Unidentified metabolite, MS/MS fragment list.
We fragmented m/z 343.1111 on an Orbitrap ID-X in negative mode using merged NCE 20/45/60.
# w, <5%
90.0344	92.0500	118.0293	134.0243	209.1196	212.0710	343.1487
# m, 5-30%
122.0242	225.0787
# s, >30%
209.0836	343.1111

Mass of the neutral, [M-H]- basis: 343.1111 + 1.0073 = 344.1184 Da
Taking C18H20N2O3S from the 39 candidates at 5 ppm (-3.2 ppm error, RDBE 10).
Main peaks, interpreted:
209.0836 C14H11NO-, loss of C4H8NO2S
92.0500 C6H6N-, loss of C12H13NO3S
Candidate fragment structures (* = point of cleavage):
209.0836 *c1ccc(NC(=O)c2cccc(C)c2)cc1
92.0500 *Nc1ccc(*)cc1
The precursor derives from 3-methyl-N-[4-(pyrrolidin-1-ylsulfonyl)phenyl]benzamide (C18H20N2O3S), SMILES c1(C(=O)Nc2ccc(S(=O)(=O)N3CCCC3)cc2)cccc(C)c1.
